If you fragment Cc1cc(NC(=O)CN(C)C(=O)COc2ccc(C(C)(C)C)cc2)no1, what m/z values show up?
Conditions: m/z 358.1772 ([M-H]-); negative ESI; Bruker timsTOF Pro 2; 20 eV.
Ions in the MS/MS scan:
97.041	27
149.097	100
168.078	43
208.073	14
260.129	3
358.178	39
CCS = 194.8
